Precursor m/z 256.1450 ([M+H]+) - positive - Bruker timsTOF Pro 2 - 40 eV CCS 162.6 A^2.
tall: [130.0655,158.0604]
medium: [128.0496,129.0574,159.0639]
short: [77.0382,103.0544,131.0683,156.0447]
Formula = C15H17N3O
Smiles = CC1CN(C(=O)c2cccc3ncccc23)CCN1
